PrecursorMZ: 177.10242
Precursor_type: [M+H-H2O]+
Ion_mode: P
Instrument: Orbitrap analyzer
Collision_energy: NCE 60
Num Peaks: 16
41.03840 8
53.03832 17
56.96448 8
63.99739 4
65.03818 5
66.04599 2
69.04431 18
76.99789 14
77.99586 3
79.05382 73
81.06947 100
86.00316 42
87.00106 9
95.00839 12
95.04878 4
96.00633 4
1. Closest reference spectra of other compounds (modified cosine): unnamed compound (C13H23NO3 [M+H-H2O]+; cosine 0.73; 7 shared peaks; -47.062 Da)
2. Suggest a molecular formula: C10H14N2O2
3. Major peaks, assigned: 81.06947 C6H9+; 79.05382 C6H7+; 69.04431 C3H5N2+
4. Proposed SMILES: O=C(O)C1CCCCC1n1cccn1
5. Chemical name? 2-(1H-pyrazol-1-yl)cyclohexane-1-carboxylic acid
